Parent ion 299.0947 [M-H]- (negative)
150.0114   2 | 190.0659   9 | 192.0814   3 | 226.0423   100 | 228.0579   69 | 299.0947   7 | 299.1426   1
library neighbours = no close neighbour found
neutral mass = 300.1029
formula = C17H17ClN2O
class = Benzoxazines
smiles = c1cccc(C2(C)OC(=NCC)Nc3ccc(Cl)cc32)c1
name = 6-chloro-N-ethyl-4-methyl-4-phenyl-3,1-benzoxazin-2-amine
instrument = Orbitrap ID-X, MSn scans merged into one pseudo-MS2
collision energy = NCE 15/20/40/60 merged
